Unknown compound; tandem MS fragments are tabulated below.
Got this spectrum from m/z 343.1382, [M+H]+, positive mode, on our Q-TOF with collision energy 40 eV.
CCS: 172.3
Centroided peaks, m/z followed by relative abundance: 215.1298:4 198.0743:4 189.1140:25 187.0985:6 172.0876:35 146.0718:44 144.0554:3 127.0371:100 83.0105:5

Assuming [M+H]+, subtracting the adduct gives 343.1382 - 1.0073 = 342.1309 Da for the neutral.
68 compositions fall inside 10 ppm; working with C15H17F3N4O2 (+1.6 ppm; RDBE 8).
Major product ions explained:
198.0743 C7H11F3NO2+, loss of C8H7N3
189.1140 C10H13N4+, loss of C5H5F3O2
127.0371 C4H6F3O+, loss of C11H12N4O
83.0105 C2H2F3+, loss of C13H16N4O2
Parts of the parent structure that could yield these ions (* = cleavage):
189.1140 *N1CCN(c2ccc(C#N)cn2)CC1
127.0371 *C(C)OCC(F)(F)F
83.0105 *CC(F)(F)F
Spectrum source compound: CC(OCC(F)(F)F)C(=O)N1CCN(c2ccc(C#N)cn2)CC1, C15H17F3N4O2.
